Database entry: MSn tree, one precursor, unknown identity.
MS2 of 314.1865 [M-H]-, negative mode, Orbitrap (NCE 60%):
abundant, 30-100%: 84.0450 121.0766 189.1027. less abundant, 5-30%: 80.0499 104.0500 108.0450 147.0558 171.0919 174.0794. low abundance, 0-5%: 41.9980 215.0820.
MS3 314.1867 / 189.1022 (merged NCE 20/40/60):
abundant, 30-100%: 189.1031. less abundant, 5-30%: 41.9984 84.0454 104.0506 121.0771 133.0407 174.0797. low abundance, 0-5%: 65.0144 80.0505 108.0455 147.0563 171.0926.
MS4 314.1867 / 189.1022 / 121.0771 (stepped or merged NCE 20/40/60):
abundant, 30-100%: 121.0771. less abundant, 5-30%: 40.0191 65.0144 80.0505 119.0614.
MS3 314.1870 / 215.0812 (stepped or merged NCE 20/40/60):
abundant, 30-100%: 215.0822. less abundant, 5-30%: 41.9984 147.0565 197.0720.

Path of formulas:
C18H24N3O2-, minus C7H11NO gives C11H13N2O-, minus C4H4O gives C7H9N2-
C18H24N3O2-, minus C6H13N gives C12H11N2O2-
Formula: C18H25N3O2
Smiles: Cc1ccc(NC(=O)NC2CCCCC2)cc1NC(=O)C1CC1
